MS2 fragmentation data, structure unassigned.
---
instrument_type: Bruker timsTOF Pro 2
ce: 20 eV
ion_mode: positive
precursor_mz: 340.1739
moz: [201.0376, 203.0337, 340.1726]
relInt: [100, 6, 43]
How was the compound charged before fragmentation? [M+H-H2O]+
Give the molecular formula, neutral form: C21H27NO2S
What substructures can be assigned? amide, alcohol, benzene ring, thiophene
Structure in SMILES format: Cc1ccc(-c2ccsc2C(=O)NCCCC2CCCCC2O)cc1
